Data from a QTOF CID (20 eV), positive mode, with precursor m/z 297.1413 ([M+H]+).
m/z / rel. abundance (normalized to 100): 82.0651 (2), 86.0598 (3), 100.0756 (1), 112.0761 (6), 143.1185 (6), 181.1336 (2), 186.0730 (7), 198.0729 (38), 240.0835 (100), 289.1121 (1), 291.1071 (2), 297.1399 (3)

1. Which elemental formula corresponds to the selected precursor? C15H19F2N2O2+
2. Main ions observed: 240.0835 C12H12F2NO2+, 198.0729 C10H10F2NO+, 186.0730 C9H10F2NO+, 143.1185 C7H15N2O+, 112.0761 C6H10NO+
3. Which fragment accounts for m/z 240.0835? C12H12F2NO2+
4. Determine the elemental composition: C15H18F2N2O2
5. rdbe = 7
6. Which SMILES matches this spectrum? CN(CCC(=O)NC1CC1)C(=O)Cc1cccc(F)c1F
